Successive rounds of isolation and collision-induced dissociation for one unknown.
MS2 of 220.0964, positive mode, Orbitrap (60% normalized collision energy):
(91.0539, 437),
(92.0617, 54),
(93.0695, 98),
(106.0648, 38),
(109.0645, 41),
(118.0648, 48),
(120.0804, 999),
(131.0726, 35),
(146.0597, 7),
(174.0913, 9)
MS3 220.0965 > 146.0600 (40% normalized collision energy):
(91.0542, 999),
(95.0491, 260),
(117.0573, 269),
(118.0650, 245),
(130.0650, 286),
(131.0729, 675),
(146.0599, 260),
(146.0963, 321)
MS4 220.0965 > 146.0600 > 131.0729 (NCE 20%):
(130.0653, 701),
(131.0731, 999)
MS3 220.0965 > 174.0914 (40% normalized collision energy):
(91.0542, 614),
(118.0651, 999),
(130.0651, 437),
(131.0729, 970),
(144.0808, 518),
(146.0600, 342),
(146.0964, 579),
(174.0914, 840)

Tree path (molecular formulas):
C12H14NO3+ -(C3H6O2)-> C9H8NO+
C12H14NO3+ -(CH2O2)-> C11H12NO+
Adduct: [M+H]+
Formula: C12H13NO3
Smiles: Cc1ccccc1N1CC(C(=O)O)CC1=O
